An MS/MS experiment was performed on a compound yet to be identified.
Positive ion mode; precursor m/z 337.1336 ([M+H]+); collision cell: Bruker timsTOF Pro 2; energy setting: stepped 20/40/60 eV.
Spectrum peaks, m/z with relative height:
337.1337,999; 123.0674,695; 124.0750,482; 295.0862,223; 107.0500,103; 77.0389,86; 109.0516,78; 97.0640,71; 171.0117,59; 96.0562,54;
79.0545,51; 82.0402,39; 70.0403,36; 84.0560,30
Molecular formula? C15H20N4O3S
Molecular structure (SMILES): Cc1cc(S(=O)(=O)N2CCCn3ncnc32)ccc1OC(C)C
